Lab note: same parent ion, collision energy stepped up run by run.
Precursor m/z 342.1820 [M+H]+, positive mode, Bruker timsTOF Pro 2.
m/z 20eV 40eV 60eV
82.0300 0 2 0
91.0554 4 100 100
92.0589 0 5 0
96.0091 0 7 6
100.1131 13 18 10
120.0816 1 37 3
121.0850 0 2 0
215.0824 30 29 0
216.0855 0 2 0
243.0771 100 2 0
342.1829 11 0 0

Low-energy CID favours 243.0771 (C13H11N2O3+), whereas high-energy CID favours 91.0554 (C7H7+).
Molecular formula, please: C19H23N3O3. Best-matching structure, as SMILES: CC1CCN(C(=O)Cn2c(=O)ccn(Cc3ccccc3)c2=O)CC1.
